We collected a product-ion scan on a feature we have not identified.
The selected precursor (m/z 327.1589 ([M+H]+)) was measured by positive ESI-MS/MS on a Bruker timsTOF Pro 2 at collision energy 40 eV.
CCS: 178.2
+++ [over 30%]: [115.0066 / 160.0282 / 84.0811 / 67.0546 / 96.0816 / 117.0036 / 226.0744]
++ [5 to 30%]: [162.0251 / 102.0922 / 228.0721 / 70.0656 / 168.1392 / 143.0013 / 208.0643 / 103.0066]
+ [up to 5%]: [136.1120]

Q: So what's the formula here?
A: C15H23ClN4O2
Q: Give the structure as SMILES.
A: COC1CCN(C2CCCC2NC(=O)Cn2cc(Cl)cn2)C1
Q: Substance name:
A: 2-(4-chloro-1H-pyrazol-1-yl)-N-[(1R,2S)-2-(3-methoxypyrrolidin-1-yl)cyclopentyl]acetamide
